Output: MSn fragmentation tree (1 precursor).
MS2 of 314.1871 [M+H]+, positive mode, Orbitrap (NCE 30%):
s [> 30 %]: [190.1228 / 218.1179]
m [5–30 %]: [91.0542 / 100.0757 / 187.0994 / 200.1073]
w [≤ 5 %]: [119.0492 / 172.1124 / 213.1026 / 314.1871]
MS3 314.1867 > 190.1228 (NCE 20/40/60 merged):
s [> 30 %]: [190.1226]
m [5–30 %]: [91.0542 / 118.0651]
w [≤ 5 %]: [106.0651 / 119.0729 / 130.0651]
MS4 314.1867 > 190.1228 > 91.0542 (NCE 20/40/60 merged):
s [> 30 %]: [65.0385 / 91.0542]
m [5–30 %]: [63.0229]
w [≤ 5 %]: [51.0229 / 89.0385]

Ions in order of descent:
C18H24N3O2+ -(C6H8N2O)-> C12H16NO+ -(C5H9NO)-> C7H7+
1. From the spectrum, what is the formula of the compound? C18H23N3O2
2. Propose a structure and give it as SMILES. Cc1cc(C)n(Cc2ccc(C(=O)N3CCC(CO)C3)cc2)n1
